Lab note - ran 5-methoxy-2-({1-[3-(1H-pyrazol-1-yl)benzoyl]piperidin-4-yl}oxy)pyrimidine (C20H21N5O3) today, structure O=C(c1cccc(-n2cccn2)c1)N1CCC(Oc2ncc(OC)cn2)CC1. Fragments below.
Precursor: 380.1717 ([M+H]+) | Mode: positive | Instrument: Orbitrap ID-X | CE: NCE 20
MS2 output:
strong (>30%): 254.129 [C15H16N3O+]
medium (5-30%): 171.055 [C10H7N2O+] 127.050 [C5H7N2O2+]
weak (<5%): 157.076 380.172 [C20H22N5O3+]
